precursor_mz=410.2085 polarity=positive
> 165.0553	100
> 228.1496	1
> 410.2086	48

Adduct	[M+H]+
Candidate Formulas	C22H32ClNO4 (-1.9 ppm), C23H27N3O4 (+2.6 ppm), C14H26F3N9S (+6.9 ppm), C28H27NO2 (-7.2 ppm), C19H29FN5O2P (-7.5 ppm); 88 CHNOPSFCl formulas within 10 ppm
Formula	C23H27N3O4
Smiles	C1CN(C2CCc3ccccc3NC2=O)CCN1C(=O)c1ccc(OC)cc1OC
Instrument	Bruker timsTOF Pro 2
Collision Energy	20 eV
Ccs	204.3
